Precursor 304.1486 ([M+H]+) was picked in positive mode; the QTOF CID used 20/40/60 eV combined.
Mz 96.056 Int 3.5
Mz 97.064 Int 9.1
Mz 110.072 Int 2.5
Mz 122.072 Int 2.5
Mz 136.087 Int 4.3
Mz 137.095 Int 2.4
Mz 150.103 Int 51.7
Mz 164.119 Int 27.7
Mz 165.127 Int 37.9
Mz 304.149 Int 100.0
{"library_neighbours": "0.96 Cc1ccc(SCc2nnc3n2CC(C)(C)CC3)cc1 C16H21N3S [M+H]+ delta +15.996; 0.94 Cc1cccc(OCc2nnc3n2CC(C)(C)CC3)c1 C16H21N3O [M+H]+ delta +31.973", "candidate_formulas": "C13H22FN3O2S (-1.2 ppm), C8H23ClFN7S (+1.7 ppm), C16H21N3OS (+2.6 ppm), C21H18FN (-3.3 ppm), C8H17F4N7O (-5.8 ppm); 29 CHNOPSFCl formulas within 10 ppm", "formula": "C16H21N3OS", "fragments": "164.119 C9H14N3+; 150.103 C8H12N3+; 136.087 C7H10N3+; 96.056 C4H6N3+", "groups": "methoxy, thioether, benzene ring", "smiles": "COc1ccccc1SCc1nnc2n1CC(C)(C)CC2"}
